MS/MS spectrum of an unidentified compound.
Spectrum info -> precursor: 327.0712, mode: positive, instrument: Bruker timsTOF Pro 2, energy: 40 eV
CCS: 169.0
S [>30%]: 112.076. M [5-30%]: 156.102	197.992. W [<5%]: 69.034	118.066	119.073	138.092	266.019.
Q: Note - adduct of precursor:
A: [M+H]+
Q: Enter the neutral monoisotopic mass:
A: 326.0630
Q: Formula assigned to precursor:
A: C14H20BrN2O2+
Q: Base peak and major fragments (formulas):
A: 197.992 C8H9BrN+, 156.102 C8H14NO2+, 112.076 C6H10NO+
Q: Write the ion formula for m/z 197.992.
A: C8H9BrN+
Q: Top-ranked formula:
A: C14H19BrN2O2
Q: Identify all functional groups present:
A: amide; aniline nitrogen; benzene ring; aryl bromide
Q: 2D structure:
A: CC1OCCC1C(=O)NCCNc1cccc(Br)c1
